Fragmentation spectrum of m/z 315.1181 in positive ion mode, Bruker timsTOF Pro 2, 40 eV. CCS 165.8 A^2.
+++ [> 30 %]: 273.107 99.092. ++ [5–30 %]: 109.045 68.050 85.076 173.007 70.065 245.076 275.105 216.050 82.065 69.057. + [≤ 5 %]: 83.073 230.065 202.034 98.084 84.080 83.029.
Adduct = [M+H]+
Neutral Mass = 314.1100
Precursor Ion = C14H20FN2O3S+
Fragments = 273.107 C12H18FN2O2S+; 109.045 C7H6F+; 99.092 C5H11N2+; 85.076 C4H9N2+; 68.050 C4H6N+
Neutral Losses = C2H2O (ketene) to 273.107
Diagnostic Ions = 109.045 = fluorobenzyl
Formula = C14H19FN2O3S
Rdbe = 6
Groups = amide; sulfonamide; benzene ring; aryl fluoride
Smiles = CC(=O)N1CCCN(S(=O)(=O)c2cc(F)ccc2C)CC1
